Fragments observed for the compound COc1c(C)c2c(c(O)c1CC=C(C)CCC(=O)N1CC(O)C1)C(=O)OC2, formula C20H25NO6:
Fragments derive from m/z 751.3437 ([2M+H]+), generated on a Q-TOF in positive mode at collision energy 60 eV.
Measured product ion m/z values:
376.1764 363 C20H26NO6+
303.1237 208 C17H19O5+
285.1124 155 C17H17O4+
275.1276 134 C16H19O4+
207.0660 999 C11H11O4+
182.1184 126 C10H16NO2+
170.1183 302 C9H16NO2+
74.0607 104 C3H8NO+
Collision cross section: 253.0
